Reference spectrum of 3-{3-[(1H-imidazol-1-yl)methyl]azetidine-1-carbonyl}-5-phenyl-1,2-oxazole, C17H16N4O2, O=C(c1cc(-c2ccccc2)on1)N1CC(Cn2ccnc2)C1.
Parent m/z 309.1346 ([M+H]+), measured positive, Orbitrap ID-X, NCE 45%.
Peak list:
190.0500 : 100 / 105.0334 : 96 / 164.0819 : 45 <C8H10N3O+> / 81.0446 : 32 <C4H5N2+> / 109.0759 : 32 <C6H9N2+> / 69.0446 : 22 <C3H5N2+> / 107.0603 : 14 <C6H7N2+> / 121.0760 : 13 <C7H9N2+> / 96.0443 : 8 <C5H6NO+> / 91.0541 : 7
116.0494 : 6 <C8H6N+> / 108.0681 : 6 <C6H8N2+>
